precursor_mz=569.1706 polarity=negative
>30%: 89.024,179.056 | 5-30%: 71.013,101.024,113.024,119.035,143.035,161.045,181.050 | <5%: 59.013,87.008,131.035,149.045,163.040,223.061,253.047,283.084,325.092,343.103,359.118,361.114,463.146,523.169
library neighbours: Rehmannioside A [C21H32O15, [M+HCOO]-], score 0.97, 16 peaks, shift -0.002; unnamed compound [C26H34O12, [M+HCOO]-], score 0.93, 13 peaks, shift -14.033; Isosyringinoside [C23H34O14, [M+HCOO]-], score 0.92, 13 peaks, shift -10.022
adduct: [M+HCOO]-
neutral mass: 524.1741
formula: C21H32O15
precursor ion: C22H33O17-
fragments: 179.056 C6H11O6-, 119.035 C4H7O4-, 89.024 C3H5O3-
diagnostic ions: 113.024 = hexuronic-acid or hexose ring fragment, 59.013 = acetate or sugar cross-ring ion
np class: Terpenoids / Monoterpenoids
groups: alcohol; glycoside
name: Melittoside
smiles: C1=COC(OC2OC(CO)C(O)C(O)C2O)C2C(CO)=CC(O)C12OC1OC(CO)C(O)C(O)C1O
reported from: Rehmannia glutinosa, Volkameria inermis and 23 more
instrument: Orbitrap ID-X
collision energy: NCE 20
